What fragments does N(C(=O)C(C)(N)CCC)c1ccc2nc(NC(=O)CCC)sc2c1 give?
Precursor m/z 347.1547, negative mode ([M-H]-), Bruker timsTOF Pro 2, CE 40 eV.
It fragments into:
163.022 / 0.09; 164.005 / 0.40; 165.014 / 0.08; 190.009 / 0.04;
233.064 / 0.13; 250.102 / 0.15; 260.085 / 0.06; 277.113 / 1.00;
347.155 / 0.06
